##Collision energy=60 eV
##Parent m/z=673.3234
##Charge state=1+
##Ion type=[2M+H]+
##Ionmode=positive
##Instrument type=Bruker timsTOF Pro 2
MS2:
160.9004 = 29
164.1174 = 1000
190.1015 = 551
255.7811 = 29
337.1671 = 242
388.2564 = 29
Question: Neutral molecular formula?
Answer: C19H20N4O2
Question: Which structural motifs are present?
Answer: urea, benzene ring, pyridine, pyrrolidine, furan
Question: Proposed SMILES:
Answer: O=C(NCc1cc2ccccc2o1)NC1CCN(c2ccccn2)C1
